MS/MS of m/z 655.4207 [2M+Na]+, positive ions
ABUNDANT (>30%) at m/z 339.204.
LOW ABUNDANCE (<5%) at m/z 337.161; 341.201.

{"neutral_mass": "316.2151", "formula": "C19H28N2O2", "precursor_ion": "C38H56N4NaO4+", "instrument": "Bruker timsTOF Pro 2", "collision_energy": "20/40/60 eV combined", "ccs": "257.0"}
